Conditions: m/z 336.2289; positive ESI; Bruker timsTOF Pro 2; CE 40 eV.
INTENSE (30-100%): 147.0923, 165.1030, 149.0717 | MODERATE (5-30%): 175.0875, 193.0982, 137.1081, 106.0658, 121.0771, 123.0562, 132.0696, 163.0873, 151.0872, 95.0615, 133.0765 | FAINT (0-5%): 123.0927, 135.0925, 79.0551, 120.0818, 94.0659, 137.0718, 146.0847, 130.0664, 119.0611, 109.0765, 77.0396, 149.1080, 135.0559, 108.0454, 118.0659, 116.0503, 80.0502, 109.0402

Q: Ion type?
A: [M+H]+
Q: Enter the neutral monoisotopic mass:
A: 335.2209
Q: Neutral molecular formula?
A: C18H29N3O3
Q: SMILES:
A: Cn1cc(C(=O)NCC(O)C2CCCCC2)c(C2CCOCC2)n1
Q: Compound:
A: N-(2-cyclohexyl-2-hydroxyethyl)-1-methyl-3-(oxan-4-yl)-1H-pyrazole-4-carboxamide
